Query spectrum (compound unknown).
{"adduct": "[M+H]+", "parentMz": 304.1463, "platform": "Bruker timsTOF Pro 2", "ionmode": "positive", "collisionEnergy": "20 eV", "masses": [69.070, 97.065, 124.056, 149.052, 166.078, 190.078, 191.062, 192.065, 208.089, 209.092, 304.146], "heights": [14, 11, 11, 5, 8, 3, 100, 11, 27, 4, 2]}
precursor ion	C16H19FN3O2+
fragments	208.089 C10H11FN3O+, 191.062 C10H8FN2O+, 166.078 C8H9FN3+, 149.052 C8H6FN2+, 124.056 C7H7FN+, 97.065 C6H9O+, 69.070 C5H9+
formula	C16H18FN3O2
smiles	C1CCCC1C(=O)NC(c1noc(C)n1)c1ccccc1F
